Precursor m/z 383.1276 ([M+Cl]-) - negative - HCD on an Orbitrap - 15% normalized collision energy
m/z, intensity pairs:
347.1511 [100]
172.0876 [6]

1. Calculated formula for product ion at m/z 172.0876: C10H10N3-
2. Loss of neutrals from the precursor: ClH (hydrogen chloride) to 347.1511
3. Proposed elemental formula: C20H20N4O2
4. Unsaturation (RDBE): 13
5. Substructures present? amide, benzene ring, indole
6. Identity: 4-{2-[(2-methyl-1H-indol-3-yl)methylene]hydrazino}-4-oxo-N-phenylbutanamide
7. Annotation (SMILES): Cc1[nH]c2ccccc2c1C=NNC(=O)CCC(=O)Nc1ccccc1
